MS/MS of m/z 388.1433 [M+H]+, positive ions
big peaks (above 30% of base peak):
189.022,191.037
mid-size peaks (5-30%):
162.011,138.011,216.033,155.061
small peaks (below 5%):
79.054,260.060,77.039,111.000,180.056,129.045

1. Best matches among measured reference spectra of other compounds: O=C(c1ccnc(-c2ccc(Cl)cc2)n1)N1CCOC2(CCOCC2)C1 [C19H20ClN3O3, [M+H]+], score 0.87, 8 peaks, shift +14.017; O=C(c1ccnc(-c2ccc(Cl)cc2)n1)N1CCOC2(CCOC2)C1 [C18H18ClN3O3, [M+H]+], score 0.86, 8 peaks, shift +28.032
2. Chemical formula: C20H22ClN3O3
3. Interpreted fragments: 216.033 C11H7ClN3+; 191.037 C10H8ClN2+; 189.022 C10H6ClN2+
4. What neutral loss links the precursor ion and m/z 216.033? C9H16O3
5. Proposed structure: O=C(c1ccnc(-c2ccc(Cl)cc2)n1)N1CCOCC2(CCOCC2)C1
6. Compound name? 11-[2-(4-chlorophenyl)pyrimidine-4-carbonyl]-3,8-dioxa-11-azaspiro[5.6]dodecane
7. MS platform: Bruker timsTOF Pro 2
8. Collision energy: 60 eV
9. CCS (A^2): 192.9
